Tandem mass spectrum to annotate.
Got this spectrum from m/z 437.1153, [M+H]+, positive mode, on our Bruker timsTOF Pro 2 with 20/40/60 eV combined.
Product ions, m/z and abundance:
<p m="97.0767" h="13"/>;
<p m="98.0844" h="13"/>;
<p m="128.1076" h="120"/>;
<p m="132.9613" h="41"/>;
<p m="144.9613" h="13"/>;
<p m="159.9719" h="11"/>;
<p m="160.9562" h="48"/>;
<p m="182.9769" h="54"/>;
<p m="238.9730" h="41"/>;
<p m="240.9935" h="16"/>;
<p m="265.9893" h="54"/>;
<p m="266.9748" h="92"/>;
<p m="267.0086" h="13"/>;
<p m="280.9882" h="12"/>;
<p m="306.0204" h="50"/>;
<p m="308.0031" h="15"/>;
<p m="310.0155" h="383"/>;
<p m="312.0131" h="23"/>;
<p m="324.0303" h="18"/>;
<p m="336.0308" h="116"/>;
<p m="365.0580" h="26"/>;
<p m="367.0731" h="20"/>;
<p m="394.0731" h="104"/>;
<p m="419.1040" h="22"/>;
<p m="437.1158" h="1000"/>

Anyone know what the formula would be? C20H22Cl2N4O3
What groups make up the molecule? amide, tertiary amine, benzene ring, piperazine, aryl chloride
Enter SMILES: O=C(c1ccc(Oc2cccc(Cl)c2Cl)nn1)N1CCN(CC2CCOC2)CC1
Assigned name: 3-(2,3-dichlorophenoxy)-6-{4-[(oxolan-3-yl)methyl]piperazine-1-carbonyl}pyridazine
